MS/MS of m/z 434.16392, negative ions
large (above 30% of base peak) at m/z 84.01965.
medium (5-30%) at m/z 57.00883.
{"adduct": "[M-H]-", "candidate_formulas": "C23H22FN5O3 (+1.2 ppm), C16H30N5O5PS (+1.5 ppm), C16H32Cl2FN3O5 (+2.0 ppm), C15H32ClFN3O6P (+2.5 ppm), C13H30ClN5O9 (-4.6 ppm); 83 CHNOPSFCl formulas within 5 ppm", "formula": "C23H22FN5O3", "fragments": "84.01965 C2H2N3O-", "smiles": "Nc1nonc1C(=O)NCCNCc1c(OCc2ccccc2F)ccc2ccccc12", "instrument": "Orbitrap ID-X", "collision_energy": "NCE 30%"}
